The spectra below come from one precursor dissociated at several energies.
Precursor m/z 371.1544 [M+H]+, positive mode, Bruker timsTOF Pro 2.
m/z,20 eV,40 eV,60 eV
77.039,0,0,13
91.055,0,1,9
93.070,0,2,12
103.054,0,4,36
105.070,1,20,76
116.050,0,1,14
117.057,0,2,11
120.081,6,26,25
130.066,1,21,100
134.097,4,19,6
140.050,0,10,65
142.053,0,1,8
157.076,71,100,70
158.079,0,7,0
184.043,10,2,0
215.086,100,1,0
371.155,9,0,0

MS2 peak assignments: 157.076 C10H9N2+, 140.050 C10H6N+, 134.097 C9H12N+, 130.066 C9H8N+, 120.081 C8H10N+, 117.057 C8H7N+, 116.050 C8H6N+, 105.070 C8H9+. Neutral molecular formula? C19H22N4O2S. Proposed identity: N-methyl-1-[2-({[(3-phenyl-1H-pyrazol-4-yl)methyl]amino}methyl)phenyl]methanesulfonamide. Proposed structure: CNS(=O)(=O)Cc1ccccc1CNCc1c[nH]nc1-c1ccccc1.
